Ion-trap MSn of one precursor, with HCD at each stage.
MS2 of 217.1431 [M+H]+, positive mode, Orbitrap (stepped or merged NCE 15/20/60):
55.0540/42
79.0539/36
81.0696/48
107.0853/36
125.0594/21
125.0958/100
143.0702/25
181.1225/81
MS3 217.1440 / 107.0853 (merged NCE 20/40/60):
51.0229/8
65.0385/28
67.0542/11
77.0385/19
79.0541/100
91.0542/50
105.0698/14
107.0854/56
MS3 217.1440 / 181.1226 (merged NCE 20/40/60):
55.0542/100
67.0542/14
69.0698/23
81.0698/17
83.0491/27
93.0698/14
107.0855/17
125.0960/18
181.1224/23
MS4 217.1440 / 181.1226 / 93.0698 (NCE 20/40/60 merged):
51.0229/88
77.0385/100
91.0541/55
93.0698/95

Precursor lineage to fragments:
C11H21O4+, minus C3H10O4 gives C8H11+
C11H21O4+, minus H4O2 gives C11H17O2+, minus C4H8O2 gives C7H9+
Formula: C11H20O4
Class: Organoheterocyclic compounds / Oxolanes
Name: Homononactinic acid
Smiles: CCC(O)CC1CCC(C(C)C(=O)O)O1
